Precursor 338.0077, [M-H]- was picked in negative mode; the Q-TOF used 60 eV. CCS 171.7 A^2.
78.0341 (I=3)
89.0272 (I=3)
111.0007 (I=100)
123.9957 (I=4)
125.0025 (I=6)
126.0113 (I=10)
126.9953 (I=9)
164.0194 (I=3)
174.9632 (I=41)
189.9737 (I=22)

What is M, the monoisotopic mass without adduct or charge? 339.0144
Molecular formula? C12H12ClF2NO4S
Structural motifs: carboxylic acid; sulfonamide; benzene ring; aryl chloride
Structure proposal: O=C(O)c1ccc(S(=O)(=O)NC2CCCC2(F)F)c(Cl)c1
